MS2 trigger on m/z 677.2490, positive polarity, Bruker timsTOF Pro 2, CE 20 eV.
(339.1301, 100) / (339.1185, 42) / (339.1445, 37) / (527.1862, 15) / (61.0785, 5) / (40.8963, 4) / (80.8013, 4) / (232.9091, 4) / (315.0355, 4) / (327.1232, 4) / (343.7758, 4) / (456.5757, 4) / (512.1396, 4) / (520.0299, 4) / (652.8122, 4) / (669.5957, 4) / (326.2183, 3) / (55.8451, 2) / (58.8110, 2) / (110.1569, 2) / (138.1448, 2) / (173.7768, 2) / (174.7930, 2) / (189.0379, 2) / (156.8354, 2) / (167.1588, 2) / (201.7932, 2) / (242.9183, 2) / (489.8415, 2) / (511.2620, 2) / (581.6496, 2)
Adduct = [2M+H]+
Formula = C15H19FN4O2S
Precursor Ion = C30H39F2N8O4S2+
Groups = sulfonamide, benzene ring, piperidine, aryl fluoride
Name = 1-(3-fluoro-5-methylbenzenesulfonyl)-4-(4-methyl-4H-1,2,4-triazol-3-yl)piperidine
Smiles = n1ncn(C)c1C1CCN(S(=O)(=O)c2cc(C)cc(F)c2)CC1
